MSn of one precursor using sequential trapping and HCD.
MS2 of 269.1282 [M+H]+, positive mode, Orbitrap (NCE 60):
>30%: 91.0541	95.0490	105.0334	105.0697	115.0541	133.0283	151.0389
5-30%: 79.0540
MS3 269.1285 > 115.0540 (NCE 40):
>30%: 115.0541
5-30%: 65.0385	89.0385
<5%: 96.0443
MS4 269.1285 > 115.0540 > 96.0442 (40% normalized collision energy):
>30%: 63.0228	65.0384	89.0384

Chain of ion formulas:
C16H17N2O2+ -(C7H10N2O2)-> C9H7+
FORMULA	C16H16N2O2
SMILES	CN(C(=O)c1ccccc1OC1CC1)c1ccccn1
